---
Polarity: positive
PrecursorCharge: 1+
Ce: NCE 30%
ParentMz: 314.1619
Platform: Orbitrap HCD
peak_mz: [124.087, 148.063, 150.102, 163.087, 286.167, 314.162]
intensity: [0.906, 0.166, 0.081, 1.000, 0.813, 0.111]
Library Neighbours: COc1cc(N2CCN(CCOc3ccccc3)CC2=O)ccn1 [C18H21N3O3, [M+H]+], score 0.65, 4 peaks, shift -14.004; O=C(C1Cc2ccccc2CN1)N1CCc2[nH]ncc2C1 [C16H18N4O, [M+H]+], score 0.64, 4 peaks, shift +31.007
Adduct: [M+H]+
Candidate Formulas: C10H25Cl2N7 (-0.7 ppm), C16H19N5O2 (+2.4 ppm), C16H27NOS2 (+3.9 ppm), C10H21F2N5O4 (-4.9 ppm); 13 CHNOPSFCl formulas within 5 ppm
Formula: C16H19N5O2
Precursor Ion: C16H20N5O2+
Fragments: 286.167 C15H20N5O+; 163.087 C9H11N2O+; 124.087 C6H10N3+
Neutral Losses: CO (carbon monoxide) to 286.167
Smiles: COc1cc(N2CCN(c3nc(C)cc(C)n3)CC2=O)ccn1
